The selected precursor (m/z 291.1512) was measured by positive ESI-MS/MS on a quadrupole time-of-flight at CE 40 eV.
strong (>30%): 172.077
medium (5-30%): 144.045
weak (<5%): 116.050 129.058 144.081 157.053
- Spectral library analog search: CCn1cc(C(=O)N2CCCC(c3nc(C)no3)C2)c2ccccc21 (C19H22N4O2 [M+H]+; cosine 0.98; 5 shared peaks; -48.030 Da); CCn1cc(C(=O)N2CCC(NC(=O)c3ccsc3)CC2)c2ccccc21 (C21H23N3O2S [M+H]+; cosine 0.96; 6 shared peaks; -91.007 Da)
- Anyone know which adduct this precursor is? [M+H]+
- Which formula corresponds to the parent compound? C16H19FN2O2
- Annotated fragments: 144.045 C9H6NO+; 116.050 C8H6N+
- Predicted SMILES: CCn1cc(C(=O)N2CC(F)CC2CO)c2ccccc21
